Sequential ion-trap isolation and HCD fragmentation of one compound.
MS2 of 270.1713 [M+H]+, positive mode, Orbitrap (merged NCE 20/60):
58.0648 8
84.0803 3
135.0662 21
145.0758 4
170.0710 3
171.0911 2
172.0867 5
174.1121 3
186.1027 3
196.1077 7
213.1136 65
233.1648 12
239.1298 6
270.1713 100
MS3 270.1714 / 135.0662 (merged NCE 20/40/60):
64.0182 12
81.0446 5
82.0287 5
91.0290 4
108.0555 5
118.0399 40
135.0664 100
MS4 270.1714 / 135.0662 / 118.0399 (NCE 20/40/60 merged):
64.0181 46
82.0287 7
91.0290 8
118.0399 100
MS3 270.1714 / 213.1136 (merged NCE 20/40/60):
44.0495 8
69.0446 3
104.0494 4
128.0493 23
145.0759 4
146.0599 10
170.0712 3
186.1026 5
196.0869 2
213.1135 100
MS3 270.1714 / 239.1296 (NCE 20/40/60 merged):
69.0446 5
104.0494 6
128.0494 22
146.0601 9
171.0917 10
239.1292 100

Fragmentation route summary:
C15H20N5+, minus C9H13N gives C6H7N4+, minus H3N gives C6H4N3+
C15H20N5+, minus C3H7N gives C12H13N4+
C15H20N5+, minus CH5N gives C14H15N4+
Question: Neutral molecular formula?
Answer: C15H19N5
Question: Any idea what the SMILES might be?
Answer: CN1CCN(c2cc(-c3ccccc3)nc(N)n2)CC1
